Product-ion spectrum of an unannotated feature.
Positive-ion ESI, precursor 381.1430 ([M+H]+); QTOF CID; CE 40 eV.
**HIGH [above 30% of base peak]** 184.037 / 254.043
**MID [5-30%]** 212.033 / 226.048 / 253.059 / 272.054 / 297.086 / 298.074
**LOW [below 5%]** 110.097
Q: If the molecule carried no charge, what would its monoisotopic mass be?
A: 380.1348
Q: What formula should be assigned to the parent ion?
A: C19H20F3N2O3+
Q: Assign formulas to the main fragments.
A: 297.086 C14H12F3N2O2+; 254.043 C12H7F3NO2+; 253.059 C12H8F3N2O+; 212.033 C10H5F3NO+; 184.037 C9H5F3N+
Q: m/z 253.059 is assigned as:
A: C12H8F3N2O+
Q: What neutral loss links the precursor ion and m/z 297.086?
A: C5H8O
Q: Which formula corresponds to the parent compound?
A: C19H19F3N2O3
Q: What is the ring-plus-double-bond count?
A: 10
Q: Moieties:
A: amide, benzene ring, morpholine, trifluoromethyl
Q: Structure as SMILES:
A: O=C(c1nc(-c2cccc(C(F)(F)F)c2)oc1C)N1CCOC2(CCC2)C1
